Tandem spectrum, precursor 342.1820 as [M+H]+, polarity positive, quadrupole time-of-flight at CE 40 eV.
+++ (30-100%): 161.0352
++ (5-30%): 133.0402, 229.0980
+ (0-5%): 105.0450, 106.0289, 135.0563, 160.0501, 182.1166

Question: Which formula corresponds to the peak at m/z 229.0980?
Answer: C13H13N2O2+
Question: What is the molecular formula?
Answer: C19H23N3O3
Question: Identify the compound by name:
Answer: 1-cyclopentyl-5-(3-cyclopropyl-3-hydroxyazetidine-1-carbonyl)-2,3-dihydro-1H-1,3-benzodiazol-2-one
Question: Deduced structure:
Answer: O=C(c1ccc2c(c1)[nH]c(=O)n2C1CCCC1)N1CC(O)(C2CC2)C1
